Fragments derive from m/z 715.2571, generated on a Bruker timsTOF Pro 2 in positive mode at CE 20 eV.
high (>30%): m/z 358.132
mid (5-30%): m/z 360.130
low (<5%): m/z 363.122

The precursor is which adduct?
[2M+H]+
Mass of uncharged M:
357.1244
Elemental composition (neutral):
C19H20ClN3O2
Top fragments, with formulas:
358.132 C19H21ClN3O2+
Rings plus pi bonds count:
11
